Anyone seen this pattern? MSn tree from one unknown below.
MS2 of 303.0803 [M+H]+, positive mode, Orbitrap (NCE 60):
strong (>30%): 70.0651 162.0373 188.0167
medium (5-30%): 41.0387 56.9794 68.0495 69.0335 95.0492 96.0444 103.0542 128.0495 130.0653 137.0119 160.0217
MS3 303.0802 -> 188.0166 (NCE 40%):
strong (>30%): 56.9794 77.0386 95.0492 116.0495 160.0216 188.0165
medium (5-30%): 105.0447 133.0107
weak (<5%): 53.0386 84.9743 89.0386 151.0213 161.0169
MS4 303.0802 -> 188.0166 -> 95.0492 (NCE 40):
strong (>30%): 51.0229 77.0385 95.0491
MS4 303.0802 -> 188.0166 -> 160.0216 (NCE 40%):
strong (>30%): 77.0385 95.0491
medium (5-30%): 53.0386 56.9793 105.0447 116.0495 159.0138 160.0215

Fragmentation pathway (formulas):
C15H15N2O3S+ -(C5H9NO2)-> C10H6NOS+ -(CO)-> C9H6NS+
formula: C15H14N2O3S
smiles: O=C(O)C1CCN(C(=O)c2cc(-c3ccccc3)ns2)C1
